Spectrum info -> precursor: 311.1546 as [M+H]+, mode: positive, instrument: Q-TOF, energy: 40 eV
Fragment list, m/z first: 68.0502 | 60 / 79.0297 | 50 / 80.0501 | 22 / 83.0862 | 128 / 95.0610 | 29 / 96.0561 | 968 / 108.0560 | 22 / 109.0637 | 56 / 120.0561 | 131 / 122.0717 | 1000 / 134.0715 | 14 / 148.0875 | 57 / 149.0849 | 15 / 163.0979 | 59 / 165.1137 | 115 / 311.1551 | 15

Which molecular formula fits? C14H22N4O2S. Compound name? 2-(4-cyclopentylmethanesulfonylpiperazin-1-yl)pyrimidine. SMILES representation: O=S(=O)(CC1CCCC1)N1CCN(c2ncccn2)CC1.
